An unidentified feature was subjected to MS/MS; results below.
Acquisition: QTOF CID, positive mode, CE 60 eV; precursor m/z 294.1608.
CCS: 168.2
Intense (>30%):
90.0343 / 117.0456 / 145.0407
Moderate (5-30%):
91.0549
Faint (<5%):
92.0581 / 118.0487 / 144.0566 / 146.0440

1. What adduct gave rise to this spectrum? [M+H]+
2. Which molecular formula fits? C18H19N3O
3. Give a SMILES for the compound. CCC(Cc1ccccc1)NC(=O)c1cccc2cn[nH]c12
